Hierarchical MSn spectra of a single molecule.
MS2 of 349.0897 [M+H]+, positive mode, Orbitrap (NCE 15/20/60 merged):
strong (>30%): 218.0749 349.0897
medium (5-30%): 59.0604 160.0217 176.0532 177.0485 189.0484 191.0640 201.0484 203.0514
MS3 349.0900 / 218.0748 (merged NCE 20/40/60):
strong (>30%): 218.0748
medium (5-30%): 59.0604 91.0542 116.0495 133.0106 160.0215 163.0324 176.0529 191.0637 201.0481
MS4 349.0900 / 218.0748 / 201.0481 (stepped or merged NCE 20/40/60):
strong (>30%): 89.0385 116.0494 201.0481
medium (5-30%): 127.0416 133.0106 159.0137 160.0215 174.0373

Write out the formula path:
C14H17N6OS2+, minus C3H5N3OS gives C11H12N3S+, minus H3N gives C11H9N2S+
FORMULA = C14H16N6OS2
SMILES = c1(Cn2cnnc2[S+](C)[O-])nc(N)c2c3c(sc2n1)CCCC3
